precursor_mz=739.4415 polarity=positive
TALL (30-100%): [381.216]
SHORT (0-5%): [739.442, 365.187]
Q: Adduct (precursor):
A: [2M+Na]+
Q: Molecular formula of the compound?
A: C21H30N2O3
Q: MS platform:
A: Bruker timsTOF Pro 2
Q: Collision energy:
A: stepped 20/40/60 eV
Q: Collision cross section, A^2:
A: 270.6
